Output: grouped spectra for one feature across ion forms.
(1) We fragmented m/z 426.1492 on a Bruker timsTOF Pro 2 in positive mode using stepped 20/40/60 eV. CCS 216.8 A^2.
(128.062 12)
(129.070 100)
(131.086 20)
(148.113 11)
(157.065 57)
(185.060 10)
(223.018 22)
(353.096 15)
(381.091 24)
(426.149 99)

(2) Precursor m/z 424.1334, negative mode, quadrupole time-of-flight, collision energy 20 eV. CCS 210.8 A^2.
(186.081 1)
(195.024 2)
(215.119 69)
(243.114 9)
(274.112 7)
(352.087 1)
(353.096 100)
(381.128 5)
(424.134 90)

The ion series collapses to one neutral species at 425.1419 from 426.1492 as [M+H]+; 425.1407 from 424.1334 as [M-H]-.
Molecular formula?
C22H23N3O4S
Major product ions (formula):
from the [M+H]+ precursor, 381.091 C20H17N2O4S+; 353.096 C19H17N2O3S+; 157.065 C11H9O+; 131.086 C10H11+; 129.070 C10H9+
Suggested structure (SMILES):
CCN1C(=O)CC(c2nc(-c3ccc(S(C)(=O)=O)cc3)no2)C1c1cccc(C)c1
